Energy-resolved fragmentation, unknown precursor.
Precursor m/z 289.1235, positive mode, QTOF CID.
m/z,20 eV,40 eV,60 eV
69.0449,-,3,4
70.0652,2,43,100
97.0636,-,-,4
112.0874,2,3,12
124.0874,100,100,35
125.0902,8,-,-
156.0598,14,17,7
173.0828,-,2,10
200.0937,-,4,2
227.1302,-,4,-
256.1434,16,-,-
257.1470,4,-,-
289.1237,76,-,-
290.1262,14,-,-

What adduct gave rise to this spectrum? [M+H]+. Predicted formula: C13H16N6S. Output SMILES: CCc1nnc(CSc2nnc(C)c(C)c2C#N)n1C.
